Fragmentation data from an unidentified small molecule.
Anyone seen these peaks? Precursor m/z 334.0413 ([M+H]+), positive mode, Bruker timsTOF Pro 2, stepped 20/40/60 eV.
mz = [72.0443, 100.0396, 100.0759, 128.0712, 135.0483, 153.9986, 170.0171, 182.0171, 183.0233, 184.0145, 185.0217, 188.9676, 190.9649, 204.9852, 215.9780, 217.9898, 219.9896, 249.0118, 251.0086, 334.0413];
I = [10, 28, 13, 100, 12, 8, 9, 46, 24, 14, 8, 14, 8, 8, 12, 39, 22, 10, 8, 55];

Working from [M+H]+: M = 334.0413 - 1.0073 = 333.0340 Da.
formula_candidates=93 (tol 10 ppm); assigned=C14H14Cl2FNO3; error=+1.6 ppm; rdbe=7
Identify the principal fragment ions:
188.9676 C8H4Cl2F+, loss of C6H11NO3
182.0171 C9H6ClFN+, loss of C5H9ClO3
128.0712 C6H10NO2+, loss of C8H5Cl2FO
100.0759 C5H10NO+, loss of C9H5Cl2FO2; methylene-morpholinium
100.0396 C4H6NO2+, loss of C10H9Cl2FO
The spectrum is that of 3-[2-(2,4-dichloro-5-fluorophenyl)morpholin-4-yl]oxolan-2-one, C14H14Cl2FNO3, SMILES O=C1OCCC1N1CCOC(c2cc(F)c(Cl)cc2Cl)C1.
